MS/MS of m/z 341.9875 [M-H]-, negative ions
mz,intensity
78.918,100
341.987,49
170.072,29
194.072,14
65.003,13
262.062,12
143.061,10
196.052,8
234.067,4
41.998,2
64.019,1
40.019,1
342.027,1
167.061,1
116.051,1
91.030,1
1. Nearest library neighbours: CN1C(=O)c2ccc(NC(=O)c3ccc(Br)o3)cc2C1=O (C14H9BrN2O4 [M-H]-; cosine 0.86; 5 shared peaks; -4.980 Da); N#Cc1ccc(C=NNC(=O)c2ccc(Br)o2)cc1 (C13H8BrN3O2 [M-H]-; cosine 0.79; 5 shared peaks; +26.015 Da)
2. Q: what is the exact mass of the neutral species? 342.9956
3. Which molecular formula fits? C15H10BrN3O2
4. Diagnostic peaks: 78.918 = bromide, 41.998 = cyanate
5. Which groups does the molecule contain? amide, benzene ring, furan, pyrimidine, aryl bromide
6. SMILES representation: O=C(Nc1cnc(-c2ccccc2)nc1)c1ccc(Br)o1
7. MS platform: Orbitrap ID-X, MSn scans merged into one pseudo-MS2
8. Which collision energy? stepped or merged NCE 20/30/40/60
